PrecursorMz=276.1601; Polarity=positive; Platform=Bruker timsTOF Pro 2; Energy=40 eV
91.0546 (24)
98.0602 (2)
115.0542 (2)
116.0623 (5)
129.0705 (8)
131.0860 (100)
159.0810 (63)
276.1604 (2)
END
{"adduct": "[M+H]+", "neutral_mass": "275.1521", "candidate_formulas": "C9H21N7OS (0.0 ppm), C16H21NO3 (+2.5 ppm), C11H22ClN5O (+5.6 ppm), C10H22N5O2P (+6.2 ppm), C14H18FN5 (-6.5 ppm); 10 CHNOPSFCl formulas within 10 ppm", "formula": "C16H21NO3", "precursor_ion": "C16H22NO3+", "fragments": "159.0810 C11H11O+, 131.0860 C10H11+, 129.0705 C10H9+, 116.0623 C9H8+, 91.0546 C7H7+", "diagnostic_ions": "91.0546 = benzyl/tropylium", "rdbe": "7", "smiles": "O=C(c1cccc2c1CCCC2)N1CC(O)C(CO)C1"}
